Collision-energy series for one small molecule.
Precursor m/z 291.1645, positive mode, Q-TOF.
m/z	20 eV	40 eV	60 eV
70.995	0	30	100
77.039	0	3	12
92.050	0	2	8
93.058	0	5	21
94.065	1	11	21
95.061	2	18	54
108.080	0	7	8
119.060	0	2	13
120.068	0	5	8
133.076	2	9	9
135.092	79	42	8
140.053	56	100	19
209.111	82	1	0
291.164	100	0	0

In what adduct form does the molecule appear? [M+H]+. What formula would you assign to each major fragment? 209.111 C11H17N2S+; 140.053 C7H10NS+; 135.092 C8H11N2+; 119.060 C7H7N2+; 95.061 C5H7N2+; 94.065 C6H8N+; 93.058 C6H7N+. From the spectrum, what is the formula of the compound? C15H22N4S. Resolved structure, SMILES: CC(C)c1nc(CN2CCCC2c2cnn(C)c2)cs1. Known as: 4-{[2-(1-methyl-1H-pyrazol-4-yl)pyrrolidin-1-yl]methyl}-2-(propan-2-yl)-1,3-thiazole.
